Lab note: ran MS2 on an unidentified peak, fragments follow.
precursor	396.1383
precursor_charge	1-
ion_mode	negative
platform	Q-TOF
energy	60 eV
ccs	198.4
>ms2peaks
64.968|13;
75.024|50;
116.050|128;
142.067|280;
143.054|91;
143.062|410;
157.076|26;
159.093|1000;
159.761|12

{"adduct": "[M-H]-", "formula": "C21H23N3O3S", "name": "2-(2,3-dihydro-1-benzofuran-5-yl)-N-{1-[3-(1H-pyrazol-1-yl)phenyl]ethyl}ethane-1-sulfonamide", "smiles": "CC(NS(=O)(=O)CCc1ccc2c(c1)CCO2)c1cccc(-n2cccn2)c1"}
